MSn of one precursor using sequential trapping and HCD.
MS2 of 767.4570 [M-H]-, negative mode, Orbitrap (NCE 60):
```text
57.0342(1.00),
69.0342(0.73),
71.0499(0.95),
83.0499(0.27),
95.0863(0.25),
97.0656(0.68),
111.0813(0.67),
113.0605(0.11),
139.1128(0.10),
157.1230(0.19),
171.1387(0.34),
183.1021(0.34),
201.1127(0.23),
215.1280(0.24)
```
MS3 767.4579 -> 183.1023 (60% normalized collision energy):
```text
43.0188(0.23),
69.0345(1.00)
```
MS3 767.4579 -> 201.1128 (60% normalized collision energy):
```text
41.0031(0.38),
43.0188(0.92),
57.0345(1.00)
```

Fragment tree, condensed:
C41H67O13- -(C31H52O10)-> C10H15O3-
C41H67O13- -(C31H50O9)-> C10H17O4-
{"formula": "C41H68O13", "smiles": "CCC(O)CC1CCC(C(C)C(=O)OC(C)CC2CCC(C(C)C(=O)OC(C)CC3CCC(C(C)C(=O)OC(C)CC4CCC(C(C)C(=O)O)O4)O3)O2)O1"}
